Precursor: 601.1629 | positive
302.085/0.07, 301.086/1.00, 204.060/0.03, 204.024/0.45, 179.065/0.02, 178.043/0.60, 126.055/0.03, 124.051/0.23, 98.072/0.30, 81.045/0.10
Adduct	[2M+H]+
Neutral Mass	300.0793
Formula	C13H12N6OS
Smiles	c1ccc(-c2csc(NC(=O)NCc3ncc[nH]3)n2)cn1
Instrument	Bruker timsTOF Pro 2
Collision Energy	20/40/60 eV combined
Ccs	216.0
